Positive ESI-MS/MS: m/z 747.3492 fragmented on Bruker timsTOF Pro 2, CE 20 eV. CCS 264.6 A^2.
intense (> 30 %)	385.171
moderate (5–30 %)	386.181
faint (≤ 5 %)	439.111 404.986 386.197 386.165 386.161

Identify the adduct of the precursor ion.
[2M+Na]+
Neutral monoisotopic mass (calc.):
362.1806
Assigned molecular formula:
C20H24F2N2O2
double_bond_equivalents:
9
